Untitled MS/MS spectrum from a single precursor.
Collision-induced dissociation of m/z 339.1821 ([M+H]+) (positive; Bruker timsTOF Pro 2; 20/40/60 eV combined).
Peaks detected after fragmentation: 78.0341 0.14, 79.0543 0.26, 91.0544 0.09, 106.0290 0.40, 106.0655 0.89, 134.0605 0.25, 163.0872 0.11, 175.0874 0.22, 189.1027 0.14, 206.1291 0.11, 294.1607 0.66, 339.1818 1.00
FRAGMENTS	294.1607 C18H20N3O+, 134.0605 C8H8NO+, 106.0655 C7H8N+, 106.0290 C6H4NO+, 79.0543 C6H7+
DIAGNOSTIC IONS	91.0544 = benzyl/tropylium
FORMULA	C19H22N4O2
SMILES	NC(=O)C(c1ccccc1)N1CCCN(C(=O)c2ccncc2)CC1
NAME	2-phenyl-2-[4-(pyridine-4-carbonyl)-1,4-diazepan-1-yl]acetamide
